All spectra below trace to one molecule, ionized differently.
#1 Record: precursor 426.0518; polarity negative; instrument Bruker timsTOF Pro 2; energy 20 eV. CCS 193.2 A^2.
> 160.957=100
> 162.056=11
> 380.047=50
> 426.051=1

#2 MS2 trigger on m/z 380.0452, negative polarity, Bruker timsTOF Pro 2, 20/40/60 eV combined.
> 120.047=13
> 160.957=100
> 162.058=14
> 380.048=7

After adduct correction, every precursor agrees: 381.0536 from 426.0518 as [M+HCOO]-; 381.0525 from 380.0452 as [M-H]-.
What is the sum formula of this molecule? C18H17Cl2NO4. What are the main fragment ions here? from the [M-H]- precursor, 162.058 C9H8NO2-, 160.957 C6H3Cl2O-, 120.047 C7H6NO-. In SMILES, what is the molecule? O=C1CCc2ccc(OCC(O)COc3ccc(Cl)cc3Cl)cc2N1.
